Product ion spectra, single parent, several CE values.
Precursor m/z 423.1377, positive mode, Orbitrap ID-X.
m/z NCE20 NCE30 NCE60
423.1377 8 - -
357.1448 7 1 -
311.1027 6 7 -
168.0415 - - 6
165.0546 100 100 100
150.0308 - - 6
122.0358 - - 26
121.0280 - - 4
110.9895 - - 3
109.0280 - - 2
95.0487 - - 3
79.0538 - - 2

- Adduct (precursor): [M+H]+
- Fragment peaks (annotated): 165.0546 C9H9O3+, 122.0358 C7H6O2+
- Based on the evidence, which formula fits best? C23H22N2O4S
- Which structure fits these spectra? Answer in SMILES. COc1cccc(C(=O)Nc2ccc3c(c2)N(C(=O)c2cccs2)CCC3)c1OC
